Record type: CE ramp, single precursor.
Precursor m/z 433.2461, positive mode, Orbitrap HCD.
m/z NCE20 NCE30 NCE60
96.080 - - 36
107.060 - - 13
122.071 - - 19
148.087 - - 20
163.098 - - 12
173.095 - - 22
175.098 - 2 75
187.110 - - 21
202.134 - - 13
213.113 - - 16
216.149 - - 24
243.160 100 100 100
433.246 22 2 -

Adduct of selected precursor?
[M+H]+
Formula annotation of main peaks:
243.160 C14H19N4+; 213.113 C12H13N4+; 202.134 C12H16N3+; 187.110 C11H13N3+; 175.098 C9H11N4+; 173.095 C10H11N3+; 163.098 C8H11N4+; 148.087 C8H10N3+
Formula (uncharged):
C23H28N8O
Structure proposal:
Cc1cc(N2CCC(COc3cc(-n4nc(C)cc4C)ncn3)CC2)n2nc(C)cc2n1
